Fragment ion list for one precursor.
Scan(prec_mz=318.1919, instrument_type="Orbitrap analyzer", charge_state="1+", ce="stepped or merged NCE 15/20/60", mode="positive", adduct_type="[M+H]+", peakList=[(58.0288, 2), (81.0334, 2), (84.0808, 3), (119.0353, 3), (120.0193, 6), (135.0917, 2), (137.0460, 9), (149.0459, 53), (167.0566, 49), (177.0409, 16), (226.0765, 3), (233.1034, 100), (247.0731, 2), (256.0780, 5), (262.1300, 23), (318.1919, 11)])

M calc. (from [M+H]+): 318.1919 - 1.0073 = 317.1846 Da
My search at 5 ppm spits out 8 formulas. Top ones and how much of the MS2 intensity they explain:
C13H27ClF3N3 +0.2 ppm, 45%
C16H31NOS2 -0.3 ppm, 89%
C11H24ClN9 +1.0 ppm, 71%
C16H23N5O2 -1.7 ppm, 96%
C8H25ClFN9O -2.6 ppm, 62%
Alternative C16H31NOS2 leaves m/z 120.0193 unexplained; C16H23N5O2 annotates it as C5H2N3O+.
Top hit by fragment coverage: C16H23N5O2 [-1.7 ppm, RDBE 8]
MS2 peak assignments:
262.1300 C12H16N5O2+, loss of butene (C4H8)
233.1034 C11H13N4O2+, loss of C5H11N
177.0409 C7H5N4O2+, loss of C9H19N
149.0459 C6H5N4O+, loss of C10H19NO
137.0460 C5H5N4O+, loss of C11H19NO
120.0193 C5H2N3O+, loss of C11H22N2O
Possible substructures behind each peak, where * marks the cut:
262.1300 *n1ncc2c(=O)n(CC(=O)NC3CCCC3)cnc21
233.1034 *C(=O)Cn1cnc2c(cnn2C(C)(C)C)c1=O
177.0409 *C(=O)Cn1cnc2c(cnn2*)c1=O
149.0459 *Cn1cnc2c(cnn2*)c1=O
The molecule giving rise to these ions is CC(C)(C)n1ncc2c(=O)n(CC(=O)NC3CCCC3)cnc21 (C16H23N5O2).
